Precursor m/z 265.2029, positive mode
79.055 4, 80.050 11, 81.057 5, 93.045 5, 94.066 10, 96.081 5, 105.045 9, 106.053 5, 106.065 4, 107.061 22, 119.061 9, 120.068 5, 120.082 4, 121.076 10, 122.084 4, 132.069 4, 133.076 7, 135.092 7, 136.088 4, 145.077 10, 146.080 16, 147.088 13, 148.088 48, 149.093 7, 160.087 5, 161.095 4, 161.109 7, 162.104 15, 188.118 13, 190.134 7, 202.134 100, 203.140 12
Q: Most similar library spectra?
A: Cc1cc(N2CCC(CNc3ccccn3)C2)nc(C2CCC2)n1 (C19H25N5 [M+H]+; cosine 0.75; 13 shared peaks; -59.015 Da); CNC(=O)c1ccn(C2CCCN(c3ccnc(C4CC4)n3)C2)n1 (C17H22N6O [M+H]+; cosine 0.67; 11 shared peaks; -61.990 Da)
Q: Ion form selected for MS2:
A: [M+H]+
Q: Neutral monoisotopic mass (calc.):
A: 264.1950
Q: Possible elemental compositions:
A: C14H24N4O (+2.3 ppm), C13H29ClN2O (-4.6 ppm), C7H21FN10 (+8.2 ppm); 6 CHNOPSFCl formulas within 10 ppm
Q: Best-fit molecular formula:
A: C14H24N4O
Q: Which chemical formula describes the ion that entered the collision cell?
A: C14H25N4O+
Q: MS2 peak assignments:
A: 202.134 C12H16N3+, 148.088 C8H10N3+, 107.061 C6H7N2+
Q: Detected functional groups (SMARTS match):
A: methoxy; tertiary amine; piperazine; pyrimidine
Q: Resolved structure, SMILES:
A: COCc1nc(C)cc(N2CCN(C)C(C)(C)C2)n1
Q: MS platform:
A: Bruker timsTOF Pro 2
Q: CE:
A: 60 eV
Q: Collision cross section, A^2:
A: 165.6
